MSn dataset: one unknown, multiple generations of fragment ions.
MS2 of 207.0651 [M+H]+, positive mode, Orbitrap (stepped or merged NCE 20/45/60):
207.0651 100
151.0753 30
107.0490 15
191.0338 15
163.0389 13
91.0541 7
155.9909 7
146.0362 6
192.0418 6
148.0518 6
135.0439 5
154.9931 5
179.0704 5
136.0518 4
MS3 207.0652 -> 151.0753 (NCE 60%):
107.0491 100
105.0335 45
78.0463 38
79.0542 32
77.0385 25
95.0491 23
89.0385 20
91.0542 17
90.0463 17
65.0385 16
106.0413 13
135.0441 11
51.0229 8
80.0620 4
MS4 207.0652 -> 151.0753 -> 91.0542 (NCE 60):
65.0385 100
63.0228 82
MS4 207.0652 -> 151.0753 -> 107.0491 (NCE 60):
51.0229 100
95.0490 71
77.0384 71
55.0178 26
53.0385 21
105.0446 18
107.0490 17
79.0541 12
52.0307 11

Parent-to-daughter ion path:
C11H11O4+ -(C2O2)-> C9H11O2+ -(C2H4O2)-> C7H7+
C11H11O4+ -(C2O2)-> C9H11O2+ -(C2H4O)-> C7H7O+
Neutral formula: C11H10O4. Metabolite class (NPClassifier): Shikimates and Phenylpropanoids / Coumarins. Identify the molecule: Scoparone. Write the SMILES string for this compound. COc1cc2ccc(=O)oc2cc1OC.
